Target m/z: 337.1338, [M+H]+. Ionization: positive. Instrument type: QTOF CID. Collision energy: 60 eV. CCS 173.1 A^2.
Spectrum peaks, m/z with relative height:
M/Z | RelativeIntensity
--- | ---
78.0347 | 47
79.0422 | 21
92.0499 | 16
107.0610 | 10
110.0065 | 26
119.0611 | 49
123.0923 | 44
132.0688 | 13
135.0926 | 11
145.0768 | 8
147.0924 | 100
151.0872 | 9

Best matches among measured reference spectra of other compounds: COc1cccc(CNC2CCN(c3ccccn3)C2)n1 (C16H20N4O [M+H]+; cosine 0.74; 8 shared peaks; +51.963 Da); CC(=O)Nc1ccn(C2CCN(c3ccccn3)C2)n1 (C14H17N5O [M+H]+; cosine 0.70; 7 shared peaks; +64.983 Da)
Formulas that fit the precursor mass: C15H18ClFN6 (-0.1 ppm), C15H20N4O3S (+2.7 ppm), C14H22ClF5O (-4.2 ppm); 65 CHNOPSFCl formulas within 10 ppm
Give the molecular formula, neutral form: C15H20N4O3S
How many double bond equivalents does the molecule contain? 8
Which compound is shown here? 2-{[(2S,4R)-2-(4,5-dimethyl-1H-imidazol-2-yl)-4-methoxypyrrolidin-1-yl]sulfonyl}pyridine
Top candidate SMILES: COC1CC(c2nc(C)c(C)[nH]2)N(S(=O)(=O)c2ccccn2)C1
